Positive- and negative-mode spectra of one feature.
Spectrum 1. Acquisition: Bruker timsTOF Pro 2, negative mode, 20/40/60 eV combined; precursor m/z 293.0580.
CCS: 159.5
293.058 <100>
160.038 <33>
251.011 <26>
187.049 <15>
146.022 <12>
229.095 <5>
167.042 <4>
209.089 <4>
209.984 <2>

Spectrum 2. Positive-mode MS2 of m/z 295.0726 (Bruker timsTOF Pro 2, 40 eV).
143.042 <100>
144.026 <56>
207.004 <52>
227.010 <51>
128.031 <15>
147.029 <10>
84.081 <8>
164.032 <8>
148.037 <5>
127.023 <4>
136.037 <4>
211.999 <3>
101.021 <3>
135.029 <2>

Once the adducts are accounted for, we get 294.0653 from 293.0580 as [M-H]-, 294.0653 from 295.0726 as [M+H]+.
FORMULA	C11H13F3N2O2S
FRAGMENTS	from the [M-H]- precursor, 251.011 C8H6F3N2O2S-, 146.022 C6H3F3N-
SMILES	CC1CC(NS(=O)(=O)c2ccc(C(F)(F)F)nc2)C1
